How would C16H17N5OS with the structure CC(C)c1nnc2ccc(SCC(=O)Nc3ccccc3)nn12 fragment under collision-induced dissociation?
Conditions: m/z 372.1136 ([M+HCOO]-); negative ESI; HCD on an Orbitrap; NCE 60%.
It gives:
+++ [>30%]: 161.0824
++ [5-30%]: 121.9938; 146.0590; 193.0544; 252.1245
+ [<5%]: 91.0295; 95.9907; 181.0637
